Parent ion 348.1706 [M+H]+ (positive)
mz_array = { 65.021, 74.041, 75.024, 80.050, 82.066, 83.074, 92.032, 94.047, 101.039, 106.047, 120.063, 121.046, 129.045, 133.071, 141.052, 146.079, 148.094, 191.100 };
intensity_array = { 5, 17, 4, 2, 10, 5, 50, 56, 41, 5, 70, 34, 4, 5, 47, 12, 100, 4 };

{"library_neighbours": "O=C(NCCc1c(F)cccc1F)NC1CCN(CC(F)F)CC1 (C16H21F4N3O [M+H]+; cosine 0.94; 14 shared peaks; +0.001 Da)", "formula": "C16H21F4N3O", "fragments": "148.094 C7H12F2N+; 146.079 C7H10F2N+; 120.063 C5H8F2N+; 106.047 C4H6F2N+; 94.047 C3H6F2N+; 92.032 C3H4F2N+; 82.066 C5H8N+; 74.041 C3H5FN+", "groups": "tertiary amine, urea, benzene ring, piperidine, aryl fluoride", "smiles": "O=C(NCCc1ccc(F)cc1F)NC1CCN(CC(F)F)CC1", "instrument": "Bruker timsTOF Pro 2", "collision_energy": "60 eV", "ccs": "173.0"}
